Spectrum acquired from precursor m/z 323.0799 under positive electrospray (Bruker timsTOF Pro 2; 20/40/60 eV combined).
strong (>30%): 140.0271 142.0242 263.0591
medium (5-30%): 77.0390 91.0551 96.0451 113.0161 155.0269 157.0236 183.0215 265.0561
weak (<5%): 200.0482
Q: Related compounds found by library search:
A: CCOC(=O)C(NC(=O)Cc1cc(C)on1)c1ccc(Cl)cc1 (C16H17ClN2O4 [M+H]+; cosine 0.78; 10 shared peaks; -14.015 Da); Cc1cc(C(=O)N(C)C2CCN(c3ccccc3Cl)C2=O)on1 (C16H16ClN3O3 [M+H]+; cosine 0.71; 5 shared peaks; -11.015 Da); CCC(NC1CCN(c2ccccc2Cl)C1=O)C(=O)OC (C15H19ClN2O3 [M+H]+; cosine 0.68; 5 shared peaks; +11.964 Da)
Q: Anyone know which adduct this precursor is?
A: [M+H]+
Q: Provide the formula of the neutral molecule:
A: C15H15ClN2O4
Q: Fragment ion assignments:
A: 263.0591 C13H12ClN2O2+; 183.0215 C9H8ClO2+; 155.0269 C8H8ClO+; 140.0271 C7H7ClN+; 96.0451 C5H6NO+
Q: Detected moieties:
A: ester, amide, methoxy, benzene ring, aryl chloride
Q: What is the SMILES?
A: COC(=O)C(NC(=O)Cc1cc(C)on1)c1ccccc1Cl
